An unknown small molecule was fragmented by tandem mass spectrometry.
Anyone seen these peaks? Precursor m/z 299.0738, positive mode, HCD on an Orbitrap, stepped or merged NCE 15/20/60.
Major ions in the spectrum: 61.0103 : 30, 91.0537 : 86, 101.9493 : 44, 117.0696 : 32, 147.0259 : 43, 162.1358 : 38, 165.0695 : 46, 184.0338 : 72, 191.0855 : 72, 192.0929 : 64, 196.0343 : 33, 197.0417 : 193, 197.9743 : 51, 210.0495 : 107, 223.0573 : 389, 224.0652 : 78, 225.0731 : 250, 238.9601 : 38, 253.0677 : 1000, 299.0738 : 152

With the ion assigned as [M+H]+, the free molecule has mass 299.0738 - 1.0073 = 298.0665.
Candidates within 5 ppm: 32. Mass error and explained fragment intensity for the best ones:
C8H16FN4O3PS +0.2 ppm, 94%
C11H13F3O6 +0.3 ppm, 84%
C17H14O3S +0.5 ppm, 94%
C9H10N6O6 +1.1 ppm, 84%
C9H18N2O5S2 +2.7 ppm, 59%
Tie-break: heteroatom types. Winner C17H14O3S (+0.5 ppm, RDBE 11); runner-up C8H16FN4O3PS needs more element kinds.
What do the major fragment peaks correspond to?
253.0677 C16H13OS+, loss of formic acid (or H2O + CO) (CH2O2)
225.0731 C15H13S+, loss of C2H2O3
224.0652 C15H12S+, loss of C2H3O3
223.0573 C15H11S+, loss of C2H4O3
210.0495 C14H10S+, loss of C3H5O3
197.0417 C13H9S+, loss of C4H6O3
191.0855 C15H11+, loss of C2H4O3S
184.0338 C12H8S+, loss of C5H7O3
91.0537 C7H7+, loss of C10H8O3S; benzyl/tropylium
The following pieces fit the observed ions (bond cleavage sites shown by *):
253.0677 *C(C)c1ccc2c(c1)CC(=O)c1ccccc1S2
Answer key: zaltoprofen (C17H14O3S); SMILES CC(C(=O)O)c1ccc2c(c1)CC(=O)c1ccccc1S2
Class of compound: Organoheterocyclic compounds > Benzothiepins > Dibenzothiepins
